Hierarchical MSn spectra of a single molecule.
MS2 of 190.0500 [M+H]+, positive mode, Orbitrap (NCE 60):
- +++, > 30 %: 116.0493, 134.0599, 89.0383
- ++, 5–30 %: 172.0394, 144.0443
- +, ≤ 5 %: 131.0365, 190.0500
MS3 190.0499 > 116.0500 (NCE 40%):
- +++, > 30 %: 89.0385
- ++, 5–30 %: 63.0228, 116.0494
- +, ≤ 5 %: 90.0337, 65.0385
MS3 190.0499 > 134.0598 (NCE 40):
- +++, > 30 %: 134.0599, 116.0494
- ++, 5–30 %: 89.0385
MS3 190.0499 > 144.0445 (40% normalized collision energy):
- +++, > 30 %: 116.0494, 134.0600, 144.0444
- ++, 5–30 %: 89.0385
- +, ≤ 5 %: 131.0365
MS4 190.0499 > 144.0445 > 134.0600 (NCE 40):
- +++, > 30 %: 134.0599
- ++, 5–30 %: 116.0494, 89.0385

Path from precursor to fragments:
C10H8NO3+ -(C2H2O3)-> C8H6N+
C10H8NO3+ -(C2O2)-> C8H8NO+
C10H8NO3+ -(CH2O2)-> C9H6NO+
FORMULA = C10H7NO3
SMILES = O=C(O)c1ccc2cccnc2c1O
